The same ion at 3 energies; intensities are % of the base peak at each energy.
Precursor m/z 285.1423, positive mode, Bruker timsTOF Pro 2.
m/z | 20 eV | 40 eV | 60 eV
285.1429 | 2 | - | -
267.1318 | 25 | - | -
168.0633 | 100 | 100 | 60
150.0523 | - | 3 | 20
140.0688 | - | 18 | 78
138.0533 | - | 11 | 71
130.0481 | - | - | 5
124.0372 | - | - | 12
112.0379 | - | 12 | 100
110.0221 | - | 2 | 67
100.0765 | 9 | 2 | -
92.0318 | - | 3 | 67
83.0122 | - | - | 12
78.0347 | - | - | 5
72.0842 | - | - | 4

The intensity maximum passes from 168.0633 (C6H9F3NO+) at low energy to 112.0379 (C3H5F3N+) at high energy.
What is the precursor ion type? [M+H]+. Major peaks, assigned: 267.1318 C11H18F3N2O2+; 168.0633 C6H9F3NO+; 150.0523 C6H7F3N+; 140.0688 C5H9F3N+; 138.0533 C5H7F3N+; 124.0372 C4H5F3N+; 112.0379 C3H5F3N+; 110.0221 C3H3F3N+. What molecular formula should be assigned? C11H19F3N2O3. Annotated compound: N-(2-hydroxy-2-methylpropyl)-4-(2,2,2-trifluoroethyl)morpholine-3-carboxamide. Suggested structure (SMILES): CC(C)(O)CNC(=O)C1COCCN1CC(F)(F)F.
